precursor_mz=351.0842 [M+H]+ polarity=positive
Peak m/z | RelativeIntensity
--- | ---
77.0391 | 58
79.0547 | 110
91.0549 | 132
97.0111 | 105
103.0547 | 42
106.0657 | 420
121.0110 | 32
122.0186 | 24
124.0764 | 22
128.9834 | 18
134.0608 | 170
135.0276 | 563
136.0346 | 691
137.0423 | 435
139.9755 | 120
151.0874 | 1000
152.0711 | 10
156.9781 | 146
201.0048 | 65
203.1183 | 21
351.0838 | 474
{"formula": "C16H18N2O3S2", "precursor_ion": "C16H19N2O3S2+", "fragments": "151.0874 C8H11N2O+, 137.0423 C8H9S+, 136.0346 C8H8S+, 135.0276 C8H7S+, 106.0657 C7H8N+", "smiles": "CCc1cccc(C(=O)NC2CC(C)S(=O)(=O)c3sccc32)n1", "name": "6-ethyl-N-[(2S,4S)-2-methyl-1,1-dioxo-2H,3H,4H-1lambda6-thieno[2,3-b]thiopyran-4-yl]pyridine-2-carboxamide", "instrument": "Bruker timsTOF Pro 2", "collision_energy": "20/40/60 eV combined", "ccs": "180.1"}
